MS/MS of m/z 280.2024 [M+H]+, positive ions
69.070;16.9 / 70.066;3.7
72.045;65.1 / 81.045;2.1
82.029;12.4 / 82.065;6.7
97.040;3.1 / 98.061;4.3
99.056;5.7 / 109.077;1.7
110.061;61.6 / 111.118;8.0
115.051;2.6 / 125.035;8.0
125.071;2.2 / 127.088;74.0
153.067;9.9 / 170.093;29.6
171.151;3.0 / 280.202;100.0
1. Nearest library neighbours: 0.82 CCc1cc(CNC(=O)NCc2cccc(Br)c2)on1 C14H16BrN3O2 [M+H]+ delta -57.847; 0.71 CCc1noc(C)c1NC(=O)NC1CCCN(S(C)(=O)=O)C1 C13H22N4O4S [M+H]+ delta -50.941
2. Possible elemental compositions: C8H25N9S (-0.9 ppm), C15H25N3O2 (+1.6 ppm), C13H30NO3P (-4.3 ppm), C14H30ClNO2 (-5.0 ppm), C8H22FN9O (+7.1 ppm); 7 CHNOPSFCl formulas within 10 ppm
3. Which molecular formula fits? C15H25N3O2
4. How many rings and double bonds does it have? 5
5. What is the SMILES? CCc1cc(CNC(=O)NC(C)C2CCCCC2)on1
6. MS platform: Bruker timsTOF Pro 2
7. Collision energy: stepped 20/40/60 eV
8. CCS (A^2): 172.4
